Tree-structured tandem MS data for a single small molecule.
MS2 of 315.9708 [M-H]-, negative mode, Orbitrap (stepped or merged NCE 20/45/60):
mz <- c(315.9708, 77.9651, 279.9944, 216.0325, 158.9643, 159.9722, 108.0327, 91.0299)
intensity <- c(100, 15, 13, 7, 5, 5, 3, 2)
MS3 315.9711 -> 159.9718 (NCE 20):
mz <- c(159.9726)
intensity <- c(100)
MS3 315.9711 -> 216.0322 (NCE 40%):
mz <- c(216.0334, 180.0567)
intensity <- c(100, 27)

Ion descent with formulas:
C11H8Cl2N3O2S- -(C5H4N2O2S)-> C6H4Cl2N-
{"formula": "C11H9Cl2N3O2S", "smiles": "NS(=O)(=O)c1cccnc1Nc1cccc(Cl)c1Cl"}
